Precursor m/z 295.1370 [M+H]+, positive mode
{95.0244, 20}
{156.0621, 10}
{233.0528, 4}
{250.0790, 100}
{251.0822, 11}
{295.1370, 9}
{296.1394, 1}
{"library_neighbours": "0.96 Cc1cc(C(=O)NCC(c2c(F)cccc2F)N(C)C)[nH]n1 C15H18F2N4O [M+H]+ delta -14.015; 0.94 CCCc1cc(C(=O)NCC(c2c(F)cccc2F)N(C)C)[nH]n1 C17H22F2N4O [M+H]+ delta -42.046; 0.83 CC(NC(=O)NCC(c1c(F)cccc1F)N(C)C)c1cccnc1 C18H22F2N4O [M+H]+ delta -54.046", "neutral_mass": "294.1292", "candidate_formulas": "C6H18ClF3N8 (+0.7 ppm), C9H14N10O2 (-1.3 ppm), C14H16F2N4O (+1.7 ppm), C17H15FN4 (+5.6 ppm); 25 CHNOPSFCl formulas within 10 ppm", "formula": "C14H16F2N4O", "fragments": "250.0790 C12H10F2N3O+, 233.0528 C12H7F2N2O+, 156.0621 C8H8F2N+, 95.0244 C4H3N2O+", "smiles": "c1(C(=O)NCC(c2c(F)cccc2F)N(C)C)cc[nH]n1", "instrument": "Bruker timsTOF Pro 2", "collision_energy": "20 eV", "ccs": "162.6"}
